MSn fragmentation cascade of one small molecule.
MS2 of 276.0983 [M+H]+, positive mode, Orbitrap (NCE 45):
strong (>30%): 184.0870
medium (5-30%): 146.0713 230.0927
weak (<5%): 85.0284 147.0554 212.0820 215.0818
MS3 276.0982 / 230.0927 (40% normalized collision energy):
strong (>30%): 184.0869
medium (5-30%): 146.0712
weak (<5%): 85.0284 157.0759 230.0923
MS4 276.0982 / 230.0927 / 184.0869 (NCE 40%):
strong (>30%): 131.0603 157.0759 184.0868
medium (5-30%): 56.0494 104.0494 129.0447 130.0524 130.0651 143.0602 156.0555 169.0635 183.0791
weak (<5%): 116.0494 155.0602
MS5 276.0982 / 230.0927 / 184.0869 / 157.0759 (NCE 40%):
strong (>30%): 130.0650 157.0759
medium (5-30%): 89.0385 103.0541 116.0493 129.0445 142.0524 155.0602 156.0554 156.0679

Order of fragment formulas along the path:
C13H14N3O4+, minus CH2O2 gives C12H12N3O2+, minus CH2O2 gives C11H10N3+, minus CHN gives C10H9N2+
Q: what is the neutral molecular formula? C13H13N3O4
Write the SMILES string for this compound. O=C(O)CCC(Nc1ncnc2ccccc12)C(=O)O
